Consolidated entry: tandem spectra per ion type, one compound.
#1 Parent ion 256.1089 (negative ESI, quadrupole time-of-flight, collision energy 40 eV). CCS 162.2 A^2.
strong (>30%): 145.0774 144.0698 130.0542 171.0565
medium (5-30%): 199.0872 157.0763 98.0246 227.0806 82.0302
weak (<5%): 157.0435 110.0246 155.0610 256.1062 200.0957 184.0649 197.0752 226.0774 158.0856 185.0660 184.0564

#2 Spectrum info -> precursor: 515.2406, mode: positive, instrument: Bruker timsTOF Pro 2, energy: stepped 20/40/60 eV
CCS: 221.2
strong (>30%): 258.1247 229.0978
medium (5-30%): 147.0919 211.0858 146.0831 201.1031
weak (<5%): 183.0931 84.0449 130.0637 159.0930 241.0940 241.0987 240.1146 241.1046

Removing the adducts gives 257.1162 from 256.1089 as [M-H]-, 257.1167 from 515.2406 as [2M+H]+.
Which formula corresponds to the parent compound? C14H15N3O2. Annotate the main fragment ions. from the [M-H]- precursor, 199.0872 C12H11N2O-, 171.0565 C10H7N2O-, 145.0774 C9H9N2-, 144.0698 C9H8N2-, 130.0542 C8H6N2-. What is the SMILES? Cc1cc2cc(NC(=O)C3CNC(=O)C3)ccc2[nH]1.
